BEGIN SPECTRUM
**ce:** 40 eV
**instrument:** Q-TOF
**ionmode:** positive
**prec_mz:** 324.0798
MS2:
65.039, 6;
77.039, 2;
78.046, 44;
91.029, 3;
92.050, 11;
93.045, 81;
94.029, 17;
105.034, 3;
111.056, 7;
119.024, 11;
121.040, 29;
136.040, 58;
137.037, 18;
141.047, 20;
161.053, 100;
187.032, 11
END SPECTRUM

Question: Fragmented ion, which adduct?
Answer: [M+H]+
Question: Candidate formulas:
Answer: C9H17N5O4S2 (+1.0 ppm), C14H11F2N3O4 (+2.4 ppm), C12H13F4N3OS (+3.0 ppm), C17H10FN3O3 (+5.9 ppm); 75 CHNOPSFCl formulas within 10 ppm
Question: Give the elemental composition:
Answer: C14H11F2N3O4
Question: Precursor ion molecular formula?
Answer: C14H12F2N3O4+
Question: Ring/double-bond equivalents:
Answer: 10
Question: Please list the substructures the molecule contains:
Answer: amide, nitro, benzene ring, pyridine
Question: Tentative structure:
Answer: O=C(Cc1ccccc1[N+](=O)[O-])Nc1ncccc1OC(F)F
